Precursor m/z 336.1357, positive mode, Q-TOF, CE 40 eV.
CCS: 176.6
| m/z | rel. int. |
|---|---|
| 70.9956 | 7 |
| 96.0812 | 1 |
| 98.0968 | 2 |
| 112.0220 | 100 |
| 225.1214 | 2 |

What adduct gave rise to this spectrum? [M+H]+. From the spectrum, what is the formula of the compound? C14H20F3N3OS. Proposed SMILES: Cc1ncc(CN2CCC(NC(=O)CC(F)(F)F)C(C)C2)s1.
